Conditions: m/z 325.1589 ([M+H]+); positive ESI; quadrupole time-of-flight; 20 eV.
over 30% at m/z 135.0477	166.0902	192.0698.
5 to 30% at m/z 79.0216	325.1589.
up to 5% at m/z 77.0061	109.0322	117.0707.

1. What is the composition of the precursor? C16H25N2O3S+
2. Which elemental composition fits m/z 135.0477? C5H11O2S+
3. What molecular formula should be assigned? C16H24N2O3S
4. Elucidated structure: CCS(=O)(=O)CC(C)N(C)C(=O)NC1CC1c1ccccc1
